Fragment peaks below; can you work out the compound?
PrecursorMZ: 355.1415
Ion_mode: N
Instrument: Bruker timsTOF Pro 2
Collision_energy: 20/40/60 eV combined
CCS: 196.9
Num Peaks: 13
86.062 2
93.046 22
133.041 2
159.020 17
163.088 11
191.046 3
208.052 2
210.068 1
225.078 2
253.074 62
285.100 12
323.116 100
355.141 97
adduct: [M-H]-
neutral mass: 356.1485
precursor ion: C18H19N4O4-
fragments: 323.116 C17H15N4O3-, 253.074 C13H9N4O2-, 93.046 C5H5N2-
neutral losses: CH4O (methanol) to 323.116
formula: C18H20N4O4
groups: amide; methoxy; carbamate; benzene ring; pyridine
smiles: COC(=O)Nc1cccc(NC(=O)c2ccnc(NC(=O)C(C)C)c2)c1
